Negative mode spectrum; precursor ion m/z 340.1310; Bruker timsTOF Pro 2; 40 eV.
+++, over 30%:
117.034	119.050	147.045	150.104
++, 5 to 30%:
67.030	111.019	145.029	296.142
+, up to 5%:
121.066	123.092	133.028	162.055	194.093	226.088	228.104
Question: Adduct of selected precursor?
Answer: [M-H]-
Question: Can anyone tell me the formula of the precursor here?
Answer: C18H18N3O4-
Question: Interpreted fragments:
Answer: 147.045 C9H7O2-, 119.050 C8H7O-, 117.034 C8H5O-
Question: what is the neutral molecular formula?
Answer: C18H19N3O4
Question: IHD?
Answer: 11
Question: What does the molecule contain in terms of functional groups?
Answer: carboxylic acid, amide, benzene ring, piperidine, pyrazole
Question: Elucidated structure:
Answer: O=C(O)c1cnn(C2CCN(C(=O)C3COc4ccccc43)CC2)c1
Question: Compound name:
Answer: 1-[1-(2,3-dihydro-1-benzofuran-3-carbonyl)piperidin-4-yl]-1H-pyrazole-4-carboxylic acid
